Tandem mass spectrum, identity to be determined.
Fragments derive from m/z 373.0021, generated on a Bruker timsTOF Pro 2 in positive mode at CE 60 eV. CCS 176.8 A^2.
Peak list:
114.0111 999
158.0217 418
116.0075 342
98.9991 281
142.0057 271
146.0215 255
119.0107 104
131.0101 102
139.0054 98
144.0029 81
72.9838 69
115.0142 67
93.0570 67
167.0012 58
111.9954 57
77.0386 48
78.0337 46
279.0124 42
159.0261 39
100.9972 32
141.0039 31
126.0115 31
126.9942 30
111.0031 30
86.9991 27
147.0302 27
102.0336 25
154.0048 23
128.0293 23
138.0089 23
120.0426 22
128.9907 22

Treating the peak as [M+H]+ leaves a neutral of 373.0021 - 1.0073 = 371.9948 Da.
188 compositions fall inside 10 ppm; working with C15H8ClF3N2O2S (+0.3 ppm; RDBE 11).
So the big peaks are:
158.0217 C7H3F3N+, loss of C8H6ClNO2S
146.0215 C6H3F3N+, loss of C9H6ClNO2S
131.0101 C6H2F3+, loss of C9H7ClN2O2S
77.0386 C6H5+, loss of C9H4ClF3N2O2S; phenyl
Product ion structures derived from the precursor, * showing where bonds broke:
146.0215 *Nc1ccc(F)c(F)c1F
131.0101 *c1ccc(F)c(F)c1F
Formula C15H8ClF3N2O2S - structure O=C(CSc1nc2cc(Cl)ccc2o1)Nc1ccc(F)c(F)c1F.
